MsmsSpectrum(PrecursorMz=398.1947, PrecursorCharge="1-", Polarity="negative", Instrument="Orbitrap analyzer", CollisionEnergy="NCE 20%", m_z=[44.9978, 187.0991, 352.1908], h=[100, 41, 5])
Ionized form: [M+HCOO]-. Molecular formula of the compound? C18H23N7O. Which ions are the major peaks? 352.1908 C18H22N7O-, 187.0991 C10H11N4-. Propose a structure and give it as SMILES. Cc1c(C(C)NC(=O)N2CCN(c3ccc(C#N)cn3)CC2)cnn1C.
